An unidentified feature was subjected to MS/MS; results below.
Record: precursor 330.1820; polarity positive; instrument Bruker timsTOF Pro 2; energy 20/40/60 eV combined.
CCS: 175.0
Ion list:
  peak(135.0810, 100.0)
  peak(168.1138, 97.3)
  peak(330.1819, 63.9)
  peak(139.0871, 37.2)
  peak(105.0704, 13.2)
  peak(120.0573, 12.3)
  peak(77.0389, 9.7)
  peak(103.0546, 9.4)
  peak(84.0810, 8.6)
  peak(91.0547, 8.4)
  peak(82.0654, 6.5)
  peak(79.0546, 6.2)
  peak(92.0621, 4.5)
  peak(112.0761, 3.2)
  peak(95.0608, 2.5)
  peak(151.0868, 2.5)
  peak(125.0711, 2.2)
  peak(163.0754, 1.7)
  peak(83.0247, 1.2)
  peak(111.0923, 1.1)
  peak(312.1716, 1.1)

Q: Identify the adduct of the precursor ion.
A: [M+H]+
Q: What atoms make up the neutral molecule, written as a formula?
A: C18H23N3O3
Q: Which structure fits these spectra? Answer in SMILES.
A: c1cc(CC(=O)N2CCCC(c3nc(C)no3)C2)cc(OC)c1C
